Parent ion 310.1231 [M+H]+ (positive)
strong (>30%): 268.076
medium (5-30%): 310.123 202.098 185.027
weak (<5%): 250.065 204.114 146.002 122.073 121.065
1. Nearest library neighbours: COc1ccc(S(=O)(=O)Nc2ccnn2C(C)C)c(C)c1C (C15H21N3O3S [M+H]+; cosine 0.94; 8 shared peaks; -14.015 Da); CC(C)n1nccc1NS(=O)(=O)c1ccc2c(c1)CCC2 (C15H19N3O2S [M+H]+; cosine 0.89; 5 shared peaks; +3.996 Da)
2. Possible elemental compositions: C14H19N3O3S (+3.6 ppm), C17H15F4N (+5.7 ppm), C11H20F5NOS (-8.9 ppm); 39 CHNOPSFCl formulas within 10 ppm
3. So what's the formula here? C14H19N3O3S
4. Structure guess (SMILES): COc1ccc(S(=O)(=O)Nc2ccnn2C(C)C)cc1C
5. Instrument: Bruker timsTOF Pro 2
6. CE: 20 eV
7. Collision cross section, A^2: 174.5
